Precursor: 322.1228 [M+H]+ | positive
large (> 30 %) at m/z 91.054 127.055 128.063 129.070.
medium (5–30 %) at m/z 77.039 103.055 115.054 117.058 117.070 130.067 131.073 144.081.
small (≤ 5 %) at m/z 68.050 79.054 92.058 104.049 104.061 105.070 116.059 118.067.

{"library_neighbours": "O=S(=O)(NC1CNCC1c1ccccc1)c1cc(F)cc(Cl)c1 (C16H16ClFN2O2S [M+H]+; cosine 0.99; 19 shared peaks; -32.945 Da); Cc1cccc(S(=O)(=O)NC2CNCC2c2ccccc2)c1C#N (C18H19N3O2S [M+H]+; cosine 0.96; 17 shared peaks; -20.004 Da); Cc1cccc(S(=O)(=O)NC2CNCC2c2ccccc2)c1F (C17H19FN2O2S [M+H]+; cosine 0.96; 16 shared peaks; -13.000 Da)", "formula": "C15H19N3O3S", "diagnostic_ions": "91.054 = benzyl/tropylium, 77.039 = phenyl", "smiles": "Cc1noc(C)c1S(=O)(=O)NC1CNCC1c1ccccc1", "instrument": "Bruker timsTOF Pro 2", "collision_energy": "60 eV", "ccs": "174.5"}
